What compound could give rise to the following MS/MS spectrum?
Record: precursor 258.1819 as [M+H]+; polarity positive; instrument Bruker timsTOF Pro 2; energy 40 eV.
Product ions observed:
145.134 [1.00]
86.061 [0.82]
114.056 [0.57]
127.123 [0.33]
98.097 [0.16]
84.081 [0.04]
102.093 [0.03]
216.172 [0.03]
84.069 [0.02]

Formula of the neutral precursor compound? C12H23N3O3
Which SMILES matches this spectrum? CC(=O)N(C)CC(=O)N1CCN(CC(C)O)CC1
